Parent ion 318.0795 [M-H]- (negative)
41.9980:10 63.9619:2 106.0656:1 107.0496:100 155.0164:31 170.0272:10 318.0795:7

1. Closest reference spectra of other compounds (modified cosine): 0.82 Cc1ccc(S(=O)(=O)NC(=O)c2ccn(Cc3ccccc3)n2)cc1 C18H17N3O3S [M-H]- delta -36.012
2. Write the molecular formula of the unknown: C16H17NO4S
3. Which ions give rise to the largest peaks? 170.0272 C7H8NO2S-; 155.0164 C7H7O2S-; 107.0496 C7H7O-; 41.9980 CNO-
4. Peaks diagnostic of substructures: 41.9980 = cyanate
5. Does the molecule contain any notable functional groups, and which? amide, sulfonamide, benzene ring
6. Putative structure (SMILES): Cc1ccc(S(=O)(=O)NC(=O)COc2ccccc2C)cc1
7. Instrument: Orbitrap ID-X
8. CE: NCE 45%
